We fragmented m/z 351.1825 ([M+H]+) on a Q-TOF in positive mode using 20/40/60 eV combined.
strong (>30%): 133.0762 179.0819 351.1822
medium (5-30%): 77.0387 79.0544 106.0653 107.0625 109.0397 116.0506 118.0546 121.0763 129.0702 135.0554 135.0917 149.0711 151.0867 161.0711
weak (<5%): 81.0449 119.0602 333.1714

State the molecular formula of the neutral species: C20H22N4O2
Structural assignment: N#CC1CN(C(=O)c2c[nH]nc2C2CCOCC2)CC1c1ccccc1
